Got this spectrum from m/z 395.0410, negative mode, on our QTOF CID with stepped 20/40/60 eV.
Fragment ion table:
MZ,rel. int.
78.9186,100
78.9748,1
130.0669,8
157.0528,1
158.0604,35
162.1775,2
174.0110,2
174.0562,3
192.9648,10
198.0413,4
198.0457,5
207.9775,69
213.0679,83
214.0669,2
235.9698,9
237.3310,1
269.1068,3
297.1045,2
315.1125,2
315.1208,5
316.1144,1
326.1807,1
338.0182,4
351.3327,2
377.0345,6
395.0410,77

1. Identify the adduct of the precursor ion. [M-H]-
2. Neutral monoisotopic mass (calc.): 396.0473
3. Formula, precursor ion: C20H16BrN2O2-
4. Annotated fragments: 235.9698 C10H7BrNO-; 213.0679 C12H9N2O2-; 207.9775 C9H7BrN-; 192.9648 C9H6Br-; 158.0604 C10H8NO-; 130.0669 C9H8N-; 78.9186 Br-
5. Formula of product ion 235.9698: C10H7BrNO-
6. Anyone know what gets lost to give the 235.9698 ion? C10H9NO
7. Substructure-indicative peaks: 78.9186 = bromide
8. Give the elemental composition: C20H17BrN2O2
9. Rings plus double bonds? 13
10. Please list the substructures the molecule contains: amide, benzene ring, pyridine, aryl bromide
11. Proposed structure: Cn1cc(C(=O)NC2CC2c2ccccc2Br)c2ccccc2c1=O
